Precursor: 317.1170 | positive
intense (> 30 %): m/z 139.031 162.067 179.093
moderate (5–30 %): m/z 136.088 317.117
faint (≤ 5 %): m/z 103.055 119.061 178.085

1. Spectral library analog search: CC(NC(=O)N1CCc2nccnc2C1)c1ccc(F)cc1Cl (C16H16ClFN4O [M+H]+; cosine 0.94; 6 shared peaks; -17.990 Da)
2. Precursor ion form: [M+H]+
3. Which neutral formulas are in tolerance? C13H18ClFN4O2 (-1.6 ppm), C16H17ClN4O (+2.0 ppm), C11H22FO7P (+3.2 ppm), C12H25ClO5S (-4.4 ppm), C15H18F2O5 (-7.9 ppm); 61 CHNOPSFCl formulas within 10 ppm
4. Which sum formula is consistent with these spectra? C16H17ClN4O
5. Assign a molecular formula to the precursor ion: C16H18ClN4O+
6. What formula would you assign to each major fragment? 179.093 C8H11N4O+, 162.067 C8H8N3O+, 139.031 C8H8Cl+, 136.088 C7H10N3+
7. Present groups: urea; benzene ring; aryl chloride
8. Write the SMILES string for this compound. c1cnc2c(n1)CN(C(=O)NC(C)c1cccc(Cl)c1)CC2
9. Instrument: Bruker timsTOF Pro 2
10. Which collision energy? 20 eV
11. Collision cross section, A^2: 176.5
